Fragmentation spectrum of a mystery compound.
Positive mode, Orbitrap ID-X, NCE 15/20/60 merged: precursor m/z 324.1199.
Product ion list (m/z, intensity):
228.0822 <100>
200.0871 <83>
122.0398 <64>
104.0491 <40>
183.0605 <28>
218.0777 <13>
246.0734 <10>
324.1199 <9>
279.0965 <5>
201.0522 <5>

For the [M+H]+ case the neutral comes to 324.1199 - 1.0073 = 323.1126 Da.
Taking C20H15F2NO from the 27 candidates at 5 ppm (+1.4 ppm error, RDBE 13).
Annotated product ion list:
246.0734 C14H10F2NO+, loss of benzene (C6H6)
228.0822 C14H11FNO+, loss of C6H5F
218.0777 C13H10F2N+, loss of C7H6O
200.0871 C13H11FN+, loss of C7H5FO
183.0605 C13H8F+, loss of C7H8FNO
122.0398 C7H5FN+, loss of C13H11FO
104.0491 C7H6N+, loss of C13H10F2O
Verdict: Senicapoc, formula C20H15F2NO, SMILES c1cc(F)ccc1C(C(N)=O)(c1ccccc1)c1ccc(F)cc1.
What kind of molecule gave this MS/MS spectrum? Benzenoids / Triphenyl compounds
